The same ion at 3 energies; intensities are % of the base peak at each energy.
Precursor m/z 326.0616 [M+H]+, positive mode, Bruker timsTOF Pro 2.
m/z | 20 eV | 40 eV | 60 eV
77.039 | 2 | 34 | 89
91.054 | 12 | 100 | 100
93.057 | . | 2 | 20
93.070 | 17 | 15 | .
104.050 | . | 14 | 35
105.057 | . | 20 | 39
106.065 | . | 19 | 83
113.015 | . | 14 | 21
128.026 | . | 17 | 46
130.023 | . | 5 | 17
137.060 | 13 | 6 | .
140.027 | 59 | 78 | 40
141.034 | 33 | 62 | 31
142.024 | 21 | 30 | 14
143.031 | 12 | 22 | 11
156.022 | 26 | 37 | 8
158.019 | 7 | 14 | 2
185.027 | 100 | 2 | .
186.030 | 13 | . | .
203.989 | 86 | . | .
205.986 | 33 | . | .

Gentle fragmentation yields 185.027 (C8H9O3S+) as the main ion, while stronger fragmentation makes 91.054 (C7H7+) the main ion.
1. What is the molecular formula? C15H16ClNO3S
2. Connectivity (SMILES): COc1ccc(C)cc1S(=O)(=O)Nc1cccc(Cl)c1C
